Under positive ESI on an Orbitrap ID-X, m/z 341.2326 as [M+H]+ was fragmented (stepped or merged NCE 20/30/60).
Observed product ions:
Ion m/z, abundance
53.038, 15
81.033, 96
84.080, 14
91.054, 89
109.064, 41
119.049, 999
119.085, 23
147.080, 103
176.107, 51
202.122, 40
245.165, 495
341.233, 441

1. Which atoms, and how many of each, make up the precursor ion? C20H29N4O+
2. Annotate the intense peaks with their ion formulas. 245.165 C15H21N2O+, 202.122 C13H16NO+, 176.107 C11H14NO+, 147.080 C10H11O+, 119.049 C8H7O+, 91.054 C7H7+, 81.033 C5H5O+
3. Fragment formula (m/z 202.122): C13H16NO+
4. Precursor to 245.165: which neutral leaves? C5H8N2
5. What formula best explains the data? C20H28N4O
6. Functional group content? amide, tertiary amine, benzene ring, pyrazole
7. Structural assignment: Cc1cc(C)n(CCN2CCCN(C(=O)c3ccccc3C)CC2)n1
